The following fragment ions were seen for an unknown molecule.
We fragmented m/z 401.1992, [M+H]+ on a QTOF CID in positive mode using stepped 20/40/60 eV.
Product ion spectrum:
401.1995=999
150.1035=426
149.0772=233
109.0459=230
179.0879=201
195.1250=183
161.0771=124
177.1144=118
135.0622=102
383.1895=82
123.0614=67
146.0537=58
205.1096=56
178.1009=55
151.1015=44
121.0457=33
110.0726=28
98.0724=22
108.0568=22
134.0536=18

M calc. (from [M+H]+): 401.1992 - 1.0073 = 400.1919 Da
formula_candidates=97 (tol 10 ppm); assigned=C21H25FN4O3; error=+2.1 ppm; rdbe=11
Candidate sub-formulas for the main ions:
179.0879 C11H12FO+, loss of C10H14N4O2
161.0771 C11H10F+, loss of C10H16N4O3
149.0772 C10H10F+, loss of C11H16N4O3
135.0622 C9H8F+, loss of C12H18N4O3
109.0459 C7H6F+, loss of C14H20N4O3; fluorobenzyl
Q: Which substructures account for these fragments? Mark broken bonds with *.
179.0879 *C1(c2cccc(F)c2)CCOCC1
Best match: Cn1ccc(N2CCCC(NC(=O)C3(c4cccc(F)c4)CCOCC3)C2=O)n1 [C21H25FN4O3]
